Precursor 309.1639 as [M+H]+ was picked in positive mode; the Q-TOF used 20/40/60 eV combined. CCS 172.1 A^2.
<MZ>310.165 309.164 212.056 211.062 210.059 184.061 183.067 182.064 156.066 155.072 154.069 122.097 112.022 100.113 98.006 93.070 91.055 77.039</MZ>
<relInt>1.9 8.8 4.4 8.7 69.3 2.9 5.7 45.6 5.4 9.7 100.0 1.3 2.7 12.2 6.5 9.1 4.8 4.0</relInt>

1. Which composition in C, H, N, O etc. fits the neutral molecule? C16H24N2O2S
2. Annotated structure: O=C(Cn1c2c(sc1=O)CCCCC2)N1CCCCCC1
